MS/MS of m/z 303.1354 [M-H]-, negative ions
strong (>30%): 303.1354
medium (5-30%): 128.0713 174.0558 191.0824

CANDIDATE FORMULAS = C16H26ClFS (-0.3 ppm), C16H20N2O4 (+1.2 ppm), C12H24F3O3P (+3.8 ppm), C15H25ClO4 (-4.8 ppm); 16 CHNOPSFCl formulas within 5 ppm
FORMULA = C16H20N2O4
FRAGMENTS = 191.0824 C10H11N2O2-; 174.0558 C10H8NO2-; 128.0713 C6H10NO2-
SMILES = Cc1cccc(C(=O)NCC(=O)NCC2(C(=O)O)CCC2)c1
INSTRUMENT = Orbitrap ID-X
COLLISION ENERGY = NCE 20%
